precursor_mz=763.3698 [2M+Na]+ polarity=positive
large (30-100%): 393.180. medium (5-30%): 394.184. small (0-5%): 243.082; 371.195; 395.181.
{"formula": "C21H26N2O4", "rdbe": "10", "instrument": "Bruker timsTOF Pro 2", "collision_energy": "40 eV", "ccs": "273.6"}
